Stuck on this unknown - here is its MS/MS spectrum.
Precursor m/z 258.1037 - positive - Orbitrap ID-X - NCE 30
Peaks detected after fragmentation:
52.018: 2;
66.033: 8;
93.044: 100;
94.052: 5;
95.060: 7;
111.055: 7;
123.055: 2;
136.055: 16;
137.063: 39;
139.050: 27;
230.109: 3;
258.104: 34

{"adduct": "[M+H]+", "neutral_mass": "257.0964", "precursor_ion": "C14H13FN3O+", "fragments": "137.063 C8H8FN+, 136.055 C8H7FN+, 93.044 C5H5N2+", "formula": "C14H12FN3O", "rdbe": "10", "smiles": "Cc1cc(C(=O)N2CCc3cc(F)ccc32)ncn1"}
